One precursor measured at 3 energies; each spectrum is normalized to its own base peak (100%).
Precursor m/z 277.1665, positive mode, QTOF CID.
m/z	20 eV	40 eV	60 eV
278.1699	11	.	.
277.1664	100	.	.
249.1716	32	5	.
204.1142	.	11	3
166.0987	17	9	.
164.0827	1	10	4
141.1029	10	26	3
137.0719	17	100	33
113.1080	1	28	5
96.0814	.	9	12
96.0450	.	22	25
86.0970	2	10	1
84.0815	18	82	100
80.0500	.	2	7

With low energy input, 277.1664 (C14H21N4O2+) is the prominent product ion; with high energy input, 84.0815 (C5H10N+) is.
Which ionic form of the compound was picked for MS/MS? [M+H]+
Peak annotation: 249.1716 C13H21N4O+, 204.1142 C11H14N3O+, 166.0987 C8H12N3O+, 141.1029 C7H13N2O+, 137.0719 C7H9N2O+, 113.1080 C6H13N2+, 96.0814 C6H10N+, 96.0450 C5H6NO+
Elemental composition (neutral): C14H20N4O2
Propose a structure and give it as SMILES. COc1ncnc2c1CN(C1CCCCNC1=O)CC2
